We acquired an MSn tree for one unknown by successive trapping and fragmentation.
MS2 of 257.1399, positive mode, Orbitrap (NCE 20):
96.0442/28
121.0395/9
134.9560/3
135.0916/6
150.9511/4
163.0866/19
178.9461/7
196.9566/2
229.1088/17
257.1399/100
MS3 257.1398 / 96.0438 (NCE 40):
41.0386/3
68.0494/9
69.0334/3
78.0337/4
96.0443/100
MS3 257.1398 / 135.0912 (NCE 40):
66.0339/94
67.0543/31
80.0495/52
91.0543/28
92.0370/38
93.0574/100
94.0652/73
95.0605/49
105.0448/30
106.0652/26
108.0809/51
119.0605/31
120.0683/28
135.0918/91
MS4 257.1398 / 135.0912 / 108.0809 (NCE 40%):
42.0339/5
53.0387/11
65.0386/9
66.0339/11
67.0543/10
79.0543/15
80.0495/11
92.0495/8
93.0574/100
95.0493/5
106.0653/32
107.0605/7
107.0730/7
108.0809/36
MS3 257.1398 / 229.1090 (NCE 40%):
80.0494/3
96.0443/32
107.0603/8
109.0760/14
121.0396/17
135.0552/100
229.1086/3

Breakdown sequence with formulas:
C14H17N4O+, minus C6H6N2O gives C8H11N2+, minus CHN gives C7H10N+
C14H17N4O+, minus C2H4 gives C12H13N4O+
{"adduct": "[M+H]+", "formula": "C14H16N4O", "smiles": "Cn1ncc(C2CCC2)c1C(=O)Nc1ccncc1", "name": "4-cyclobutyl-1-methyl-N-(pyridin-4-yl)-1H-pyrazole-5-carboxamide"}
